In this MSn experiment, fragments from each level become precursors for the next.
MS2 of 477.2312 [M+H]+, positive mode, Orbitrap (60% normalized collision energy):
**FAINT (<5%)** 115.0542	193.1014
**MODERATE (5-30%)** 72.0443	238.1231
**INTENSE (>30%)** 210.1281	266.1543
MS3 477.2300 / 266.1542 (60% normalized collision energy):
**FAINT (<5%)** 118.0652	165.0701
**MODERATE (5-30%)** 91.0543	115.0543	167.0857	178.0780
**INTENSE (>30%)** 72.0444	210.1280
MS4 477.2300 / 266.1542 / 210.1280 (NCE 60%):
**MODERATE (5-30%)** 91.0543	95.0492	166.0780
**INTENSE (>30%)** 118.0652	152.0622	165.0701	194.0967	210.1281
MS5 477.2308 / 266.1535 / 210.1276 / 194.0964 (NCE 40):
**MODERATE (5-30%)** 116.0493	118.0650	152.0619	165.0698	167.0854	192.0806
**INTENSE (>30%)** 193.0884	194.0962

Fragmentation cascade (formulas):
C29H34ClN2O2+, minus C11H14ClNO gives C18H20NO+, minus C3H4O gives C15H16N+, minus CH4 gives C14H12N+
Formula	C29H33ClN2O2
Name	loperamide
Smiles	c1(Cl)ccc(C2(O)CCN(CCC(C(=O)N(C)C)(c3ccccc3)c3ccccc3)CC2)cc1
